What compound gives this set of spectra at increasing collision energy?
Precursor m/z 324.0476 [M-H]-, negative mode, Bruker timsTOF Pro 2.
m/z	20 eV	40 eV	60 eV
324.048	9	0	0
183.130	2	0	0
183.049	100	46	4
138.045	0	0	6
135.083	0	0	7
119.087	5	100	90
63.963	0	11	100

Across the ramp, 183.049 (C9H11O2S-) is the base peak at the low end and 63.963 (O2S-) at the high end.
Major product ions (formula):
183.049 C9H11O2S-; 119.087 C9H11-; 63.963 O2S-
Which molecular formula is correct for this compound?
C15H16ClNO3S
Which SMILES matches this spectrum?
Cc1cc(C)c(S(=O)(=O)Nc2cc(Cl)ccc2O)c(C)c1
What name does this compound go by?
N-(5-chloro-2-hydroxyphenyl)-2,4,6-trimethylbenzene-1-sulfonamide
